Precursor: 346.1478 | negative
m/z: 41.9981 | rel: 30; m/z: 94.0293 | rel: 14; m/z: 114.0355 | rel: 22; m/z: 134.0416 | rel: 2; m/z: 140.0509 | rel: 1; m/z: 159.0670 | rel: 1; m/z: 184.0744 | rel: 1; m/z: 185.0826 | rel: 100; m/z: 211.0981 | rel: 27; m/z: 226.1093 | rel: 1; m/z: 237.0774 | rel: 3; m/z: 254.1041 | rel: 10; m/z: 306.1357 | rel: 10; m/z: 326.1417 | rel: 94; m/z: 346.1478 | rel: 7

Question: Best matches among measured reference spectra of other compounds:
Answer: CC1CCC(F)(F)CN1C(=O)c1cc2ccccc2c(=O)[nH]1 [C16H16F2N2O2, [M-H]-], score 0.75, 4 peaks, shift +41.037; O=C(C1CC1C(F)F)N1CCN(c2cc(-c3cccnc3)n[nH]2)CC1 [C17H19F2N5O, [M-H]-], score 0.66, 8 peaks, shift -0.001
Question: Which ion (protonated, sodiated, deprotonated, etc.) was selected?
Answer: [M-H]-
Question: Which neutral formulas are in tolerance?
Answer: C17H27F2NS2 (-0.6 ppm), C19H25NO3S (-1.3 ppm), C13H26N5O2PS (+1.7 ppm), C17H19F2N5O (-2.0 ppm), C19H23ClFN3 (-4.0 ppm); 25 CHNOPSFCl formulas within 5 ppm
Question: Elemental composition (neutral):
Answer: C17H19F2N5O
Question: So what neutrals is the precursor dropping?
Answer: FH (hydrogen fluoride) to 326.1417
Question: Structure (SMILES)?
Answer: C=CCC(F)(F)C(=O)N1CCN(c2cc(-c3cccnc3)[nH]n2)CC1
Question: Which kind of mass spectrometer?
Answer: Orbitrap ID-X
Question: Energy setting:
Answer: NCE 30
